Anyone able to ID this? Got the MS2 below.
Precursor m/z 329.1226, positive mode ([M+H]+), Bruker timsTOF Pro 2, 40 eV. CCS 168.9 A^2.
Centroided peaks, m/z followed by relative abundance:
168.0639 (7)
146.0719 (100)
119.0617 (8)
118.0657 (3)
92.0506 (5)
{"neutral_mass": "328.1147", "precursor_ion": "C14H16F3N4O2+", "fragments": "168.0639 C6H9F3NO+", "formula": "C14H15F3N4O2", "rdbe": "8", "groups": "amide; methoxy; pyridine; pyrazole; trifluoromethyl", "smiles": "c12cnn(CC(=O)N3CC(OC)(C(F)(F)F)C3)c1ncc(C)c2", "name": "1-[3-methoxy-3-(trifluoromethyl)azetidin-1-yl]-2-{5-methyl-1H-pyrazolo[3,4-b]pyridin-1-yl}ethan-1-one"}
